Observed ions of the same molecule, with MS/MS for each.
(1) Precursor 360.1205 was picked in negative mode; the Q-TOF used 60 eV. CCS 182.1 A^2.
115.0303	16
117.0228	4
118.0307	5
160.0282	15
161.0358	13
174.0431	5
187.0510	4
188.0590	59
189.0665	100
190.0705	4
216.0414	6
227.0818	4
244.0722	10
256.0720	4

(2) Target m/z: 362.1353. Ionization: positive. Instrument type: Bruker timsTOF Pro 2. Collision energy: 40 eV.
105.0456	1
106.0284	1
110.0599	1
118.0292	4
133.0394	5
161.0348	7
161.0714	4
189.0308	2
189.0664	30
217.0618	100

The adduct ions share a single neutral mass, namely 361.1278 from 360.1205 as [M-H]-, 361.1280 from 362.1353 as [M+H]+.
Formula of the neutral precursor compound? C17H19N3O6. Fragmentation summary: from the [M+H]+ precursor, 217.0618 C11H9N2O3+, 189.0664 C10H9N2O2+, 161.0714 C9H9N2O+, 161.0348 C8H5N2O2+, 133.0394 C7H5N2O+. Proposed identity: 2-[4-(3-ethyl-2,4-dioxo-1,2,3,4-tetrahydroquinazoline-7-carbonyl)morpholin-2-yl]acetic acid. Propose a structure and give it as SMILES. CCn1c(=O)[nH]c2cc(C(=O)N3CCOC(CC(=O)O)C3)ccc2c1=O.
